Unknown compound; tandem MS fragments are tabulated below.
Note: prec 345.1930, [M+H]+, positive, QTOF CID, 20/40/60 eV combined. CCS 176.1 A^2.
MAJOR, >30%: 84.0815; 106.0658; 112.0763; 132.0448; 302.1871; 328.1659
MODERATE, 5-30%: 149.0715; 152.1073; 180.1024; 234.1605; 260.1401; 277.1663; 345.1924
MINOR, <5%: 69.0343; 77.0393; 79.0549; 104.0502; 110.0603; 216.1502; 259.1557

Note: [M+H]+ assumed; M = 345.1930 - 1.0073 = 344.1857 Da.
10 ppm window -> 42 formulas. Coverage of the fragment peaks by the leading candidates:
C11H24N10OS +0.6 ppm, 99%
C16H29N2O4P -2.2 ppm, 92%
C18H24N4O3 +2.6 ppm, 100%
C12H25N8O2P +5.6 ppm, 100%
C11H21FN10O2 +7.0 ppm, 100%
Tie-break: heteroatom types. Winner C18H24N4O3 (+2.6 ppm, RDBE 9); runner-up C12H25N8O2P needs more element kinds.
Formulas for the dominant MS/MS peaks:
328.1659 C18H22N3O3+, loss of ammonia (H3N)
302.1871 C17H24N3O2+, loss of isocyanic acid (CHNO)
180.1024 C10H14NO2+, loss of C8H11N3O
152.1073 C9H14NO+, loss of C9H11N3O2
149.0715 C8H9N2O+, loss of C10H16N2O2
132.0448 C8H6NO+, loss of C10H19N3O2
112.0763 C6H10NO+, loss of C12H15N3O2
106.0658 C7H8N+, loss of C11H17N3O3
84.0815 C5H10N+, loss of C13H15N3O3; tetrahydropyridinium (piperidine type)
Substructures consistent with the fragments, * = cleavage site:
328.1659 *C(=O)Nc1cccc(CNC(=O)C2CCCN(C(=O)C3CC3)C2)c1
302.1871 *Nc1cccc(CNC(=O)C2CCCN(C(=O)C3CC3)C2)c1
180.1024 *C(=O)C1CCCN(C(=O)C2CC2)C1
152.1073 *C1CCCN(C(=O)C2CC2)C1
Formula C18H24N4O3 - structure NC(=O)Nc1cccc(CNC(=O)C2CCCN(C(=O)C3CC3)C2)c1.
